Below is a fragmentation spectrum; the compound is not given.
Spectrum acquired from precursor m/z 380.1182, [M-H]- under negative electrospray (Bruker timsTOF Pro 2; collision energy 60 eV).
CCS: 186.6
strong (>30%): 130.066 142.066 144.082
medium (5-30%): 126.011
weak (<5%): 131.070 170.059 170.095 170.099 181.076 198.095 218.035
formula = C21H20ClN3O2
smiles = Cc1ccc2c(CC(=O)NC3CCN(c4ccc(Cl)cc4)C3=O)c[nH]c2c1
